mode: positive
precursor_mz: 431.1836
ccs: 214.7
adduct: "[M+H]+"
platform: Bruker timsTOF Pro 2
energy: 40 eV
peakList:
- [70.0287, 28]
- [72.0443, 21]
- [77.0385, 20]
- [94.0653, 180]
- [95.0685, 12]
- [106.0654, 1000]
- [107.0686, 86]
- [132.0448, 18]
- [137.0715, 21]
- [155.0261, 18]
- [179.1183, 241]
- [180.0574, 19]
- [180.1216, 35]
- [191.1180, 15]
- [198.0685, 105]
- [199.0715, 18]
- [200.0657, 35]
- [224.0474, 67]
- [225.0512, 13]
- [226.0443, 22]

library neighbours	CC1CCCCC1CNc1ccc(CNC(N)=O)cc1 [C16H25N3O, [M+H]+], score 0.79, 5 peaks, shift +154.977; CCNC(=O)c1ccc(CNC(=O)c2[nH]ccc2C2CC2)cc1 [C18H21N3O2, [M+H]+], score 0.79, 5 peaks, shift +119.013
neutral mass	430.1772
formula	C22H27ClN4O3
precursor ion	C22H28ClN4O3+
fragments	224.0474 C11H11ClNO2+, 198.0685 C10H13ClNO+, 179.1183 C10H15N2O+, 106.0654 C7H8N+, 94.0653 C6H8N+
smiles	CC(C)NC(=O)Nc1ccc(CNC(=O)N2CCOC(c3ccccc3Cl)C2)cc1
name	2-(2-chlorophenyl)-N-[(4-{[(propan-2-yl)carbamoyl]amino}phenyl)methyl]morpholine-4-carboxamide
